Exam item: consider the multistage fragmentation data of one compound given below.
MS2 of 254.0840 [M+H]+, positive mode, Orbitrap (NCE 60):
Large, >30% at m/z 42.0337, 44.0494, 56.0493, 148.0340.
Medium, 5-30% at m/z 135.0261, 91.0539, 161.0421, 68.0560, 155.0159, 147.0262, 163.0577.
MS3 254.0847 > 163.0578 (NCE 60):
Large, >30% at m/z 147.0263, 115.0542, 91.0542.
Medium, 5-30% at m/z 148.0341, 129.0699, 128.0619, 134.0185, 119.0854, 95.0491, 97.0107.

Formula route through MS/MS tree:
C12H16NO3S+ -(C2H5NO3)-> C10H11S+
formula	C12H15NO3S
name	6',7'-dihydrospiro[piperidine-4,4'-thieno[3,2-c]pyran]-2'-carboxylic acid
smiles	O=C(O)c1cc2c(s1)CCOC21CCNCC1
